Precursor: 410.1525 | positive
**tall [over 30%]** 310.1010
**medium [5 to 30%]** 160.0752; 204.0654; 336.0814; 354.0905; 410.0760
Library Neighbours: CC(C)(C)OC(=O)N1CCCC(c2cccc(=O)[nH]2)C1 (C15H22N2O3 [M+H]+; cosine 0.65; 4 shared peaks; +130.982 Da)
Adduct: [M+H]+
Formula: C22H23N3O3S
Precursor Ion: C22H24N3O3S+
Fragments: 354.0905 C18H16N3O3S+; 336.0814 C18H14N3O2S+; 310.1010 C17H16N3OS+; 204.0654 C11H10NO3+; 160.0752 C10H10NO+
Groups: amide; carbamate; benzene ring; thiazole
Smiles: CC(C)(C)OC(=O)N1CCc2cccc(C(=O)Nc3nc4ccccc4s3)c2C1
Instrument: Orbitrap ID-X
Collision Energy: NCE 30%
